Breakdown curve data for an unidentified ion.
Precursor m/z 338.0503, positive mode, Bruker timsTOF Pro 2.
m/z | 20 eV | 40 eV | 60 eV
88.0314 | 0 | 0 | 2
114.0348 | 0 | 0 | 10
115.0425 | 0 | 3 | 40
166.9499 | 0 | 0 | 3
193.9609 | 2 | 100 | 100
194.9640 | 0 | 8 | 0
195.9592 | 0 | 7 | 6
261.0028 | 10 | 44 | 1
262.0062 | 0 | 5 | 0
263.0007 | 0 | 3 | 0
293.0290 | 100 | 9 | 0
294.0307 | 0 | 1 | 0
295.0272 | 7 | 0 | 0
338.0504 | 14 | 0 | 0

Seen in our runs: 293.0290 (C13H14BrN2O+) tops the low-energy scan, 193.9609 (C8H5BrN+) tops the high-energy scan.
{"adduct": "[M+H]+", "fragments": "293.0290 C13H14BrN2O+; 261.0028 C12H10BrN2+; 193.9609 C8H5BrN+; 115.0425 C8H5N+", "formula": "C14H16BrN3O2", "smiles": "COC1CC(C(N)=O)N(Cc2cc(C#N)ccc2Br)C1"}
